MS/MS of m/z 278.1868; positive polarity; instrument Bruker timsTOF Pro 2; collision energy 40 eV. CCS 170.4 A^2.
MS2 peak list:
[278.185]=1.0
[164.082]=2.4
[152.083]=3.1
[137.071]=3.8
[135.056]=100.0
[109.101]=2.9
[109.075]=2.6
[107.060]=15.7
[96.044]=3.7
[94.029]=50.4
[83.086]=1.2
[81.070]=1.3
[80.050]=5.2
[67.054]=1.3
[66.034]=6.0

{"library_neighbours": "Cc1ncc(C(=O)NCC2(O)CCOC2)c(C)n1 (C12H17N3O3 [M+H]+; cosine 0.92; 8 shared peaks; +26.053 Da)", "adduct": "[M+H]+", "candidate_formulas": "C15H23N3O2 (+1.8 ppm), C14H28ClNO2 (-4.8 ppm), C10H24ClN7 (+4.9 ppm); 7 CHNOPSFCl formulas within 10 ppm", "formula": "C15H23N3O2", "fragments": "135.056 C7H7N2O+; 107.060 C6H7N2+; 94.029 C5H4NO+", "rdbe": "6", "smiles": "Cc1ncc(C(=O)NCC2CCOC2C(C)C)c(C)n1"}
